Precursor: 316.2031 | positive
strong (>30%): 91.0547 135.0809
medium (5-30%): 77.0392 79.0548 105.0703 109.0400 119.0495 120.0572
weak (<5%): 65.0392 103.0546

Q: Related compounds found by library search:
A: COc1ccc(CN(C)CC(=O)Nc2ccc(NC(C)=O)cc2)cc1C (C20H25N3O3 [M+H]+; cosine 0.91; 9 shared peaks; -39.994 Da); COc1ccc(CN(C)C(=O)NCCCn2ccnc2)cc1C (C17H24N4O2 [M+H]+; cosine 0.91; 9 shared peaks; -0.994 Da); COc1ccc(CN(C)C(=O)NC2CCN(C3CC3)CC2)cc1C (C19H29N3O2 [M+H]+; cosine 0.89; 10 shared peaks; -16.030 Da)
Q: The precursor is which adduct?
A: [M+H]+
Q: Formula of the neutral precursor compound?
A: C18H25N3O2
Q: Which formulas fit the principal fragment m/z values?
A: 135.0809 C9H11O+, 120.0572 C6H6N3+, 119.0495 C8H7O+, 109.0400 C5H5N2O+, 91.0547 C7H7+
Q: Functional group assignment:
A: amide, methoxy, benzene ring, pyrazole
Q: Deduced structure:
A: COc1ccc(CN(C)C(=O)c2cn(C(C)C)nc2C)cc1C
Q: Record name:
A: N-[(4-methoxy-3-methylphenyl)methyl]-N,3-dimethyl-1-(propan-2-yl)-1H-pyrazole-4-carboxamide
Q: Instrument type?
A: Bruker timsTOF Pro 2
Q: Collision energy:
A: 60 eV
Q: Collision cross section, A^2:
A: 181.6
